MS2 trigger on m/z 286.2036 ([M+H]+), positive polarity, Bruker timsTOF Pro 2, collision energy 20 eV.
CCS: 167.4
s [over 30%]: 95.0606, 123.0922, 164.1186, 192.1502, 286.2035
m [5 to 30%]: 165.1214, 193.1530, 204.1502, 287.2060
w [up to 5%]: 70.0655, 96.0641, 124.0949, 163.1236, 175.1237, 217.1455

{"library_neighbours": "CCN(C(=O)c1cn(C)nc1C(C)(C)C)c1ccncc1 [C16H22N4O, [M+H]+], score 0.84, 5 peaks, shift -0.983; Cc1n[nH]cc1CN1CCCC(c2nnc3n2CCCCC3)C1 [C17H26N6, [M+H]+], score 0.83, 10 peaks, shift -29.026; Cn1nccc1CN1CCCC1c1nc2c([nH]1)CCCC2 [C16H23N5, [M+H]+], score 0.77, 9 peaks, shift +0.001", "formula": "C16H23N5", "fragments": "192.1502 C11H18N3+; 164.1186 C9H14N3+; 123.0922 C7H11N2+", "smiles": "Cc1n[nH]cc1CN1CCCC1c1nc2c([nH]1)CCCC2"}
